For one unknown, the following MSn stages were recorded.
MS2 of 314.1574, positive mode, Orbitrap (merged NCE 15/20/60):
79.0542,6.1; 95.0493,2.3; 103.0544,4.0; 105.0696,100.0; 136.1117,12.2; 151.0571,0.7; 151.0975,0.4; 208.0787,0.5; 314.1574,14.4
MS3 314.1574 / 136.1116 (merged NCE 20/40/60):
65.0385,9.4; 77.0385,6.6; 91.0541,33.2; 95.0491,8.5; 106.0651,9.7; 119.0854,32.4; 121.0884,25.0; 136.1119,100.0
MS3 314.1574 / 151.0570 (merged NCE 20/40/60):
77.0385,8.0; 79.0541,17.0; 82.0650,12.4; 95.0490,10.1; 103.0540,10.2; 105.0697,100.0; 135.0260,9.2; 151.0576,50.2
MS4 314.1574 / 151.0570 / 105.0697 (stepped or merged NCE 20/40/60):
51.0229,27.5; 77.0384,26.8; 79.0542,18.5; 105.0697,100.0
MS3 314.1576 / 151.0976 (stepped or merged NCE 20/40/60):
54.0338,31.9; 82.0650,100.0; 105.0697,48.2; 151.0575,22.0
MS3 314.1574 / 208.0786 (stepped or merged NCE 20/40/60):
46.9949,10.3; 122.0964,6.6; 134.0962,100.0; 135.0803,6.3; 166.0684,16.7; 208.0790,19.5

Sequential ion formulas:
C19H24NOS+, minus C10H10OS gives C9H14N+
C19H24NOS+, minus C10H13NO gives C9H11S+, minus CH2S gives C8H9+
C19H24NOS+, minus C8H10 gives C11H14NOS+
adduct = [M+H]+
formula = C19H23NOS
smiles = Cc1cc(C)c(NC(=O)CSCc2ccccc2C)c(C)c1
